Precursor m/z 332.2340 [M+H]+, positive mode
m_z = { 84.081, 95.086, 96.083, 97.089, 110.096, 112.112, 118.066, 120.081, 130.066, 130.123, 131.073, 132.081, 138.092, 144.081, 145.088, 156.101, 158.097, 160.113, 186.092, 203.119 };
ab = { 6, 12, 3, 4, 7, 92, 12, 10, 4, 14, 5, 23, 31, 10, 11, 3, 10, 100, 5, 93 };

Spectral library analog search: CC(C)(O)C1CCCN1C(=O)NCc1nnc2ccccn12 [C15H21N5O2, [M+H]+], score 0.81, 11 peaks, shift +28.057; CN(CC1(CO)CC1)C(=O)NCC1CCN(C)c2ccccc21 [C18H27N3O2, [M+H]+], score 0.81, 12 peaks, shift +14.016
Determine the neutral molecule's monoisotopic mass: 331.2260
What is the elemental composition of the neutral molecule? C19H29N3O2
Elemental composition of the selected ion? C19H30N3O2+
Can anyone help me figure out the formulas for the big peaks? 203.119 C12H15N2O+; 160.113 C11H14N+; 138.092 C8H12NO+; 132.081 C9H10N+; 112.112 C7H14N+
Best-matching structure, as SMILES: CN1CCC(CNC(=O)N2CCCC2C(C)(C)O)c2ccccc21
Instrument: Bruker timsTOF Pro 2
Which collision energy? 40 eV
Collision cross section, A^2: 176.8
